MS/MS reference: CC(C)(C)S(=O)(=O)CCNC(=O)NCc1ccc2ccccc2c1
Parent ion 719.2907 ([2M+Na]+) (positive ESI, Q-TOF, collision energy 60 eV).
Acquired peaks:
{86.950, 5} [NaO2S+]
{132.009, 60} [C2H7NNaO2S+]
{134.003, 2}
{157.989, 58} [C3H5NNaO3S+]
{159.984, 3}
{223.084, 3} [C12H12N2NaO+]
{315.078, 100} [C14H16N2NaO3S+]
